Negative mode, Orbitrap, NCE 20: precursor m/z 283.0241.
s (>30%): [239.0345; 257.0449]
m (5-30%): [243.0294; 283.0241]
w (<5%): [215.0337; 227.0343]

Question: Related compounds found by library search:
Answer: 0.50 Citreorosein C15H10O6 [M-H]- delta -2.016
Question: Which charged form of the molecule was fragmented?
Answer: [M-H]-
Question: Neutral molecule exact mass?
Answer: 284.0321
Question: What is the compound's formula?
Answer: C15H8O6
Question: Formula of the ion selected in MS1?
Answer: C15H7O6-
Question: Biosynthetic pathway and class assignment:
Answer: Polyketides; Polycyclic aromatic polyketides; Anthraquinones and anthrones
Question: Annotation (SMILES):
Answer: O=C(O)c1cc(O)c2c(c1)C(=O)c1cccc(O)c1C2=O
Question: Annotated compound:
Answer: Rhein
Question: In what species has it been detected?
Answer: Rheum palmatum, Rheum australe, Hemerocallis fulva and 44 more
